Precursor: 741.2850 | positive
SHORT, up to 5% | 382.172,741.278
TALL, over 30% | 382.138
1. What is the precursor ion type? [2M+Na]+
2. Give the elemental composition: C18H21N3O5
3. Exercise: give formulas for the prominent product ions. 382.138 C18H21N3NaO5+
4. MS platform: Bruker timsTOF Pro 2
5. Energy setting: 20 eV
6. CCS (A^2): 246.2
